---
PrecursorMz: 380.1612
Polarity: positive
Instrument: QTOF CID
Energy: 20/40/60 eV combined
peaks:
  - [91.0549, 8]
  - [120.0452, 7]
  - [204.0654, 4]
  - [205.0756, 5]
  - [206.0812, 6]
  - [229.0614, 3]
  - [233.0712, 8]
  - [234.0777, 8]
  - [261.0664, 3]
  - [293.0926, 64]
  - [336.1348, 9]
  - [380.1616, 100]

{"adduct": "[M+H]+", "formula": "C21H21N3O4", "groups": "ester, methoxy, aniline nitrogen, benzene ring, morpholine, pyrimidine", "smiles": "COC(=O)c1ccc2c(=O)n(-c3cccc(C)c3)c(N3CCOCC3)nc2c1"}
